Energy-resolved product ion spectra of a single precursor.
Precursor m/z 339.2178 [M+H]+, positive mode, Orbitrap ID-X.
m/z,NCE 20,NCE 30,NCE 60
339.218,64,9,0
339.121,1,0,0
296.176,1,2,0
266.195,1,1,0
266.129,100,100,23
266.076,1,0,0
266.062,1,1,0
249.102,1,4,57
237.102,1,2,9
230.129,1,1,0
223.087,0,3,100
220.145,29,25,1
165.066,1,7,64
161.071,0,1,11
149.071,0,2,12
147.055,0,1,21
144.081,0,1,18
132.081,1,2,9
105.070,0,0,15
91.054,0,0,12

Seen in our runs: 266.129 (C16H16N3O+) tops the low-energy scan, 223.087 (C14H11N2O+) tops the high-energy scan.
formula: C20H26N4O
smiles: CCN(CC)C(=O)c1cccnc1N1CCNC(c2ccccc2)C1
name: N,N-DIETHYL-2-(3-PHENYLPIPERAZIN-1-YL)PYRIDINE-3-CARBOXAMIDE
